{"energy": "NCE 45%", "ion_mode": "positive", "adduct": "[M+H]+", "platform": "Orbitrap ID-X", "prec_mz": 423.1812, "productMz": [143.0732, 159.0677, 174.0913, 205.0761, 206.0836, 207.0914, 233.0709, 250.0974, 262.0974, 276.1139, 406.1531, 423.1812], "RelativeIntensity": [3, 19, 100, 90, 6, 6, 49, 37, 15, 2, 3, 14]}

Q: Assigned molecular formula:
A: C26H22N4O2
Q: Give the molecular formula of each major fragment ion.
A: 250.0974 C15H12N3O+; 233.0709 C15H9N2O+; 205.0761 C14H9N2+; 174.0913 C11H12NO+; 159.0677 C10H9NO+
Q: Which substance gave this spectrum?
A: N-[2-(5-METHOXY-1H-INDOL-3-YL)ETHYL]-2-(PYRIDIN-2-YL)QUINOLINE-4-CARBOXAMIDE
Q: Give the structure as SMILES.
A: COc1ccc2[nH]cc(CCNC(=O)c3cc(-c4ccccn4)nc4ccccc34)c2c1
